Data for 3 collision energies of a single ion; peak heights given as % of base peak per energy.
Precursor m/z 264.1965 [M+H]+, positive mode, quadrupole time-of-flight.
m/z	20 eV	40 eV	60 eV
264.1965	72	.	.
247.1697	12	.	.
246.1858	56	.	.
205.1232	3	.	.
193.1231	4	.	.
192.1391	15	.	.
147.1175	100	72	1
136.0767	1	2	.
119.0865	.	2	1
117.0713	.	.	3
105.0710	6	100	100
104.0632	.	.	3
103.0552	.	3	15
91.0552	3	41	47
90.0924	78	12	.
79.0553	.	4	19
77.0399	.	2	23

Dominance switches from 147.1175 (C11H15+) to 105.0710 (C8H9+) across the collision energy range.
{"fragments": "247.1697 C16H23O2+, 246.1858 C16H24NO+, 192.1391 C12H18NO+, 147.1175 C11H15+, 105.0710 C8H9+, 103.0552 C8H7+, 91.0552 C7H7+, 90.0924 C4H12NO+", "formula": "C16H25NO2", "smiles": "CC(C)Cc1ccc(CC(=O)NC(C)CCO)cc1", "name": "N-(4-hydroxybutan-2-yl)-2-[4-(2-methylpropyl)phenyl]acetamide"}
